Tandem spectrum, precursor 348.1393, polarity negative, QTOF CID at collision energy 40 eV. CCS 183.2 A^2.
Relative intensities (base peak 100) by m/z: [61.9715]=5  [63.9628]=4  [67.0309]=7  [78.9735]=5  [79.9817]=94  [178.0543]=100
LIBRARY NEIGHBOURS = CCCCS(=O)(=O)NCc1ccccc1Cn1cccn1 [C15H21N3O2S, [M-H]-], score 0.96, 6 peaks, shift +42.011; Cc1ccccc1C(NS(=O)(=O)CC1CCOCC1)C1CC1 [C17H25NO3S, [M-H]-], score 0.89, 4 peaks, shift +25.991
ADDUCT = [M-H]-
NEUTRAL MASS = 349.1460
CANDIDATE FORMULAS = C17H20F5NO (+0.2 ppm), C17H23N3O3S (+1.6 ppm), C15H25FNO5P (+3.3 ppm), C10H26ClFN5O3P (+5.7 ppm), C19H21F2NO3 (-6.8 ppm); 62 CHNOPSFCl formulas within 10 ppm
FORMULA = C17H23N3O3S
FRAGMENTS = 178.0543 C6H12NO3S-; 79.9817 H2NO2S-; 78.9735 HNO2S-; 67.0309 C3H3N2-; 63.9628 O2S-; 61.9715 NOS-
GROUPS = sulfonamide; benzene ring; pyrazole
SMILES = O=S(=O)(CCC1CCOC1)NCc1ccccc1Cn1cccn1
